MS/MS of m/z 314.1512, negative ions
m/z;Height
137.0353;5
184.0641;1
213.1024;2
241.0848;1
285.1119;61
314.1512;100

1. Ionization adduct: [M-H]-
2. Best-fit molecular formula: C17H21N3O3
3. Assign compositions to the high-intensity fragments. 285.1119 C15H15N3O3-
4. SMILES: CCOc1ccc(Nc2ncccc2C(=O)NCC(C)O)cc1
5. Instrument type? Orbitrap ID-X
6. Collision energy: 20% (normalized)
